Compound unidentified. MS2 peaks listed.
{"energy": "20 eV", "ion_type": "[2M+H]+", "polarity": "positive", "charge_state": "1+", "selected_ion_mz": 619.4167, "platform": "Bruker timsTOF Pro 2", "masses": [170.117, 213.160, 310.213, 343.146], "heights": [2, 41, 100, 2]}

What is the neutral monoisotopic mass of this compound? 309.2052. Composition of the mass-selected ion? C32H55N6O6+. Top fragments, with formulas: 310.213 C16H28N3O3+; 213.160 C11H21N2O2+. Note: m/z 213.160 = C11H21N2O2+. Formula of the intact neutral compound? C16H27N3O3. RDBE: 5. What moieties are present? urea; pyrrolidine. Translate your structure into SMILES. Cc1noc(C)c1C(C)NC(=O)N1CCC(OCC(C)C)C1.
